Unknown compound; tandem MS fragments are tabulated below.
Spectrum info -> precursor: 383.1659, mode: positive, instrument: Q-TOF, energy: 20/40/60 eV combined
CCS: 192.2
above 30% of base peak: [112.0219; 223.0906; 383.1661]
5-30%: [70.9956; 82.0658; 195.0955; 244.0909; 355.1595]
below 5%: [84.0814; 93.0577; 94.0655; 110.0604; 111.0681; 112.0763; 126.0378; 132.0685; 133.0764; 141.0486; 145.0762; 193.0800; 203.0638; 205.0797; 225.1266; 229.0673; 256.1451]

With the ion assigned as [M+H]+, the free molecule has mass 383.1659 - 1.0073 = 382.1586.
98 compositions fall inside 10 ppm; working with C19H22N6OS (+2.7 ppm; RDBE 12).
Major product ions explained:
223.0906 C11H15N2OS+, loss of C8H8N4
195.0955 C10H15N2S+, loss of C9H8N4O
112.0763 C6H10NO+, loss of C13H13N5S
112.0219 C5H6NS+, loss of C14H17N5O
82.0658 C5H8N+, loss of C14H15N5OS
The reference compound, s1cc(CN2CCC(C(=O)Nc3cccc(-n4ccnn4)c3)CC2)nc1C, has the formula C19H22N6OS.
Isomers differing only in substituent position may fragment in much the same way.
